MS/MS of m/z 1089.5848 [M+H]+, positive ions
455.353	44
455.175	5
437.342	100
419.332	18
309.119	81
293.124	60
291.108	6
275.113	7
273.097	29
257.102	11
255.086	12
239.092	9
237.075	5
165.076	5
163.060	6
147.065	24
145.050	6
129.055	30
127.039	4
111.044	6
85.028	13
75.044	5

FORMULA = C54H88O22
FRAGMENTS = 437.342 C30H45O2+, 309.119 C12H21O9+, 293.124 C12H21O8+
CLASS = Lipids and lipid-like molecules > Prenol lipids > Terpene glycosides
SMILES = CC1OC(OC2C(CO)OC(OC3C(O)C(CO)OC(OC4CCC5(C)C(CCC6(C)C5C=CC57OCC8(CCC(C)(C)CC85)C(O)CC67C)C4(C)CO)C3OC3OC(C)C(O)C(O)C3O)C(O)C2O)C(O)C(O)C1O
INSTRUMENT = Orbitrap ID-X
COLLISION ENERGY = NCE 15%
